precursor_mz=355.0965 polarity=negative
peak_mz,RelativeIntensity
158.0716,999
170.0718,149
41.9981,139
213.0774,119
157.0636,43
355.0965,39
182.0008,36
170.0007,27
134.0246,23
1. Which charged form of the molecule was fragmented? [M-H]-
2. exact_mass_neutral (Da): 356.1040
3. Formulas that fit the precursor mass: C18H17ClN4O2 (-0.6 ppm), C15H21Cl2F3N2 (+1.1 ppm), C10H19Cl2FN8O (-1.4 ppm), C14H15F3N6S (+1.9 ppm), C11H14ClFN10O (+3.7 ppm); 52 CHNOPSFCl formulas within 5 ppm
4. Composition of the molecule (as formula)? C18H17ClN4O2
5. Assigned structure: COc1cc(Cl)cc(C(=O)NCCc2nc(-c3ccccc3)n[nH]2)c1
6. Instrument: Orbitrap ID-X
7. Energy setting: 45% (normalized)
